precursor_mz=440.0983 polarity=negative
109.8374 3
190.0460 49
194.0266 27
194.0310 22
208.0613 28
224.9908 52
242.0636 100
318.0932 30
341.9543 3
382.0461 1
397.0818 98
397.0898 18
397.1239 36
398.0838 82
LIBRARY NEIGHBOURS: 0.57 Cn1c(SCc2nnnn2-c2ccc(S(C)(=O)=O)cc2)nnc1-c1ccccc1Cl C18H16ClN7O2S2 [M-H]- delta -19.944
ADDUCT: [M-H]-
CANDIDATE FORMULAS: C13H29FNO8PS2 (-0.1 ppm), C18H18ClF6N3O (+3.0 ppm), C19H19N7O2S2 (+3.2 ppm), C13H21F6N5OS2 (-8.2 ppm), C13H22ClFN7O5P (-8.3 ppm); 266 CHNOPSFCl formulas within 10 ppm
FORMULA: C19H19N7O2S2
SMILES: Cc1ccccc1-c1nnc(SCc2nnnn2-c2ccc(S(C)(=O)=O)cc2)n1C
INSTRUMENT: Bruker timsTOF Pro 2
COLLISION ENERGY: 40 eV
CCS: 200.8
